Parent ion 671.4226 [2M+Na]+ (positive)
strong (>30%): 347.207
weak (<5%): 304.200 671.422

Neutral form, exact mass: 324.2161. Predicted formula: C16H28N4O3. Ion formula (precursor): C32H56N8NaO6+. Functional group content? amide, lactam, urea, piperidine. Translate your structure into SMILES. CC(C)(C)C(NC(N)=O)C(=O)N1CCC(N2CCCC2=O)CC1. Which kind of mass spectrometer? Bruker timsTOF Pro 2. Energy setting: stepped 20/40/60 eV. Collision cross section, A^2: 256.7.
